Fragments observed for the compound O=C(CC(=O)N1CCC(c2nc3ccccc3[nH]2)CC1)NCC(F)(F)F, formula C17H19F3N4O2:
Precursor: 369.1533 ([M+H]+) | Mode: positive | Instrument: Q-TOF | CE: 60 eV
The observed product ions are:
82.065=187
107.061=189
119.061=364
156.069=110
157.077=230
158.084=305
169.077=160
170.084=181
185.108=999
200.119=155
202.135=294
228.114=234
